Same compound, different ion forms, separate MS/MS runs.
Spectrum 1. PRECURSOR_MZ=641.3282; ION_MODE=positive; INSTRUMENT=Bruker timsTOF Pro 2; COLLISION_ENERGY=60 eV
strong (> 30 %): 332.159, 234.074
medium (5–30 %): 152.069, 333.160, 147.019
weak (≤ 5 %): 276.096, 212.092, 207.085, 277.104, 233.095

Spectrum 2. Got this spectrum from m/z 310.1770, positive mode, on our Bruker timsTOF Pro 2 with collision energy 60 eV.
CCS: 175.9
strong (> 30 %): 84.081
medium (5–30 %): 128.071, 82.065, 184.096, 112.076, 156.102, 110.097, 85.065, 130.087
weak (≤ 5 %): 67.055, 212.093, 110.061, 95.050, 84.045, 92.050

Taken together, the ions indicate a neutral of 309.1695 from 641.3282 as [2M+Na]+; 309.1697 from 310.1770 as [M+H]+.
FORMULA	C15H23N3O4
FRAGMENTS	from the [2M+Na]+ precursor, 332.159 C15H23N3NaO4+; 276.096 C11H15N3NaO4+; 152.069 C6H11NNaO2+; 147.019 C7H3N2O2+
SMILES	CC1(C(=O)O)CCN(C(=O)CCc2nc(C(C)(C)C)no2)C1
NAME	1-[3-(3-tert-butyl-1,2,4-oxadiazol-5-yl)propanoyl]-3-methylpyrrolidine-3-carboxylic acid
